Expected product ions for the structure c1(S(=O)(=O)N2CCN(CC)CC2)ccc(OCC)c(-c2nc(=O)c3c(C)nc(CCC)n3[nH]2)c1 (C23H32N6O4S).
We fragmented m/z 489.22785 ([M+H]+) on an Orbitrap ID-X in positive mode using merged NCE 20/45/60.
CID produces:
# Major [>30%]
169.09715
# Moderate [5-30%]
58.06505 [C3H8N+] / 72.08068 [C4H10N+] / 99.09165 [C5H11N2+] / 113.10731 [C6H13N2+] / 299.11401 / 312.15825 / 489.22747 [C23H33N6O4S+]
